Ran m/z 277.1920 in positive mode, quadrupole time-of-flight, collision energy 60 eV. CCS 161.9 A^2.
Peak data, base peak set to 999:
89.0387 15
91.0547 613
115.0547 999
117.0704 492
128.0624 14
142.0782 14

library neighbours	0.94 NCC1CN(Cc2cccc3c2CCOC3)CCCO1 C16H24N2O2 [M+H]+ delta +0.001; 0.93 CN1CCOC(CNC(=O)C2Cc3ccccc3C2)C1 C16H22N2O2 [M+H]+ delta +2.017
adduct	[M+H]+
candidate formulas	C13H25FN2O3 (-0.7 ppm), C14H29O3P (-2.6 ppm), C16H24N2O2 (+3.4 ppm), C11H22F2N6 (-9.7 ppm); 9 CHNOPSFCl formulas within 10 ppm
formula	C16H24N2O2
rdbe	6
smiles	c1cc2c(c(CN3CCOC(C(C)N)C3)c1)CCOC2
